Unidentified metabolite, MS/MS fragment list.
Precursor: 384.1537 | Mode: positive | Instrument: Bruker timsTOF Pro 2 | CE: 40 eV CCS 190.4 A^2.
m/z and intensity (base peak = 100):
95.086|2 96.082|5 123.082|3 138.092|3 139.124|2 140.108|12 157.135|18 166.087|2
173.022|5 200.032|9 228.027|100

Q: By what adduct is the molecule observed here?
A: [M+H]+
Q: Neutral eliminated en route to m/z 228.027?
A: C8H16N2O
Q: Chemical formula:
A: C18H20F3N3O3
Q: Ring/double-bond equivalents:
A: 9
Q: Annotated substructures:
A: amide, benzene ring, indole, piperidine, trifluoromethyl
Q: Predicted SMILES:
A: NC(=O)CCC1CCCN(C(=O)c2cc3ccc(OC(F)(F)F)cc3[nH]2)C1
Q: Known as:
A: 3-{1-[6-(trifluoromethoxy)-1H-indole-2-carbonyl]piperidin-3-yl}propanamide
